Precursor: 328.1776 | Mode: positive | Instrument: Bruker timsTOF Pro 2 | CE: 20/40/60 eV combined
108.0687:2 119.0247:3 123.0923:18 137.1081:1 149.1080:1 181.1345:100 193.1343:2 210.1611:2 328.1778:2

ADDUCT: [M+H]+
CANDIDATE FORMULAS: C11H27Cl2N7 (-0.5 ppm), C9H23ClFN9O (+1.6 ppm), C17H21N5O2 (+2.4 ppm), C16H26ClN3O2 (-3.2 ppm); 31 CHNOPSFCl formulas within 10 ppm
FORMULA: C17H21N5O2
NAME: 5-{2-[1-(2-methoxyethyl)-1H-imidazol-2-yl]-3,3-dimethylazetidine-1-carbonyl}-1H-pyrrole-2-carbonitrile
SMILES: C1N(C(=O)c2ccc(C#N)[nH]2)C(c2nccn2CCOC)C1(C)C
